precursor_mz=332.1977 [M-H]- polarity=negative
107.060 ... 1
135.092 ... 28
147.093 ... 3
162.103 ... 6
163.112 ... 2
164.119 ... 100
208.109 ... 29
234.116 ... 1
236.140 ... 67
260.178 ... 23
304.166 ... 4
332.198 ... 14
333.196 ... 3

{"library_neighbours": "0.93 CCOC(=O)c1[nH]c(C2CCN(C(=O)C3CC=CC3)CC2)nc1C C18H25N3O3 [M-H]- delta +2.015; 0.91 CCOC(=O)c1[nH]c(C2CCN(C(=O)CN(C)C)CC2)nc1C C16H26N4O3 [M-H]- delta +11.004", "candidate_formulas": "C18H27N3O3 (-0.8 ppm), C11H27N9OS (-2.9 ppm), C11H24FN9O2 (+3.8 ppm), C19H25F2N3 (+10.0 ppm); 17 CHNOPSFCl formulas within 10 ppm", "formula": "C18H27N3O3", "fragments": "236.140 C12H18N3O2-; 208.109 C10H14N3O2-; 164.119 C9H14N3-", "groups": "ester; amide; piperidine; imidazole", "smiles": "CCOC(=O)c1[nH]c(C2CCN(C(=O)C3CC3(C)C)CC2)nc1C", "instrument": "Bruker timsTOF Pro 2", "collision_energy": "40 eV", "ccs": "202.8"}
